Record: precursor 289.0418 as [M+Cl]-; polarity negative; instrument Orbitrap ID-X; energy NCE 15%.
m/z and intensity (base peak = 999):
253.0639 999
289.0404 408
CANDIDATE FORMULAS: C9H16F2N2S2 (+0.4 ppm), C11H14N2O3S (-0.5 ppm), C9H16FO5P (+1.8 ppm), C6H15ClN6OS (+2.9 ppm), C19H10O (-3.0 ppm); 13 CHNOPSFCl formulas within 5 ppm
FORMULA: C11H14N2O3S
GROUPS: amide; sulfonamide; benzene ring
SMILES: Cc1ccc(S(=O)(=O)NC2CC2)cc1C(N)=O
